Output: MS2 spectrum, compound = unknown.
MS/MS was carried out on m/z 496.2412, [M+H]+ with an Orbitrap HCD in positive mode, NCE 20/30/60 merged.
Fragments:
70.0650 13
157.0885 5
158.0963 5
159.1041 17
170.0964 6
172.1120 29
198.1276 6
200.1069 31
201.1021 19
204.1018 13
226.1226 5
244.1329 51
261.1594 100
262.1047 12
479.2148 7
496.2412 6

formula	C25H32F3N3O4
smiles	CC(Cc1cc2c(c(C(N)=O)c1)N(CCCO)CC2)NCCOc1ccccc1OCC(F)(F)F
name	Silodosin
